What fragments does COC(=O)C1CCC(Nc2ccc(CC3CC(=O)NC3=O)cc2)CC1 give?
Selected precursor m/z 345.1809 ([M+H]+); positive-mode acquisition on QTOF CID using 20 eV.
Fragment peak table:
* 81.071; 12
* 106.066; 36
* 109.065; 12
* 141.092; 16
* 205.098; 67
* 246.150; 5
* 313.155; 6
* 345.181; 100
